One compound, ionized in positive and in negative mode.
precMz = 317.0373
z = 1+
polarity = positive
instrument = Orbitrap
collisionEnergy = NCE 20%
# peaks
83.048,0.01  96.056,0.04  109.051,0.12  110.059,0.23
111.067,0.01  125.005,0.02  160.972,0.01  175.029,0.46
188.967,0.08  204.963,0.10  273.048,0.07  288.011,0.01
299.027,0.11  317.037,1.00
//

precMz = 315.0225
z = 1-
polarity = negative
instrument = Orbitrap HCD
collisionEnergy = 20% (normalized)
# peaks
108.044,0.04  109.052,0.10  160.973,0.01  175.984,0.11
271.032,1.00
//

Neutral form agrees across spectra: 316.0300 from 317.0373 as [M+H]+; 316.0298 from 315.0225 as [M-H]-.
{"formula": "C10H12N4O4S2", "fragments": "from the [M-H]- precursor, 271.032 C9H11N4O2S2-, 175.984 C5H6NO2S2-, 109.052 C4H5N4-", "smiles": "Cc1cc(S(=O)(=O)NCCc2ncn[nH]2)sc1C(=O)O"}
